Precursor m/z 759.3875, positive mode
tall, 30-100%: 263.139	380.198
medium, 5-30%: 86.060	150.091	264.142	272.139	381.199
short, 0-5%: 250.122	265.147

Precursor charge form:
[2M+H]+
What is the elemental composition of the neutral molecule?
C22H25N3O3
Functional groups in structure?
amide, alcohol, methoxy, secondary amine, benzene ring, indole, pyrrolidine
What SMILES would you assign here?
C1NC(C(=O)NCC(c2ccc(OC)cc2)c2c[nH]c3ccccc23)CC1O
Instrument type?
Bruker timsTOF Pro 2
Which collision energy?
40 eV
Collision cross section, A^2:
275.5
